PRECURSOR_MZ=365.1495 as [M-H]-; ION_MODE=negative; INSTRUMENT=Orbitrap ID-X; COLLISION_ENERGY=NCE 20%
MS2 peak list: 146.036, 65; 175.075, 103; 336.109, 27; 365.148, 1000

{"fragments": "175.075 C11H11O2-, 146.036 C9H6O2-", "formula": "C21H22N2O4", "class": "Benzene and substituted derivatives / Anilides", "smiles": "CCOc1ccc2oc(C)c(C(=O)Nc3ccc(N(C)C(C)=O)cc3)c2c1", "name": "5-ETHOXY-2-METHYL-N-[4-(N-METHYLACETAMIDO)PHENYL]-1-BENZOFURAN-3-CARBOXAMIDE"}
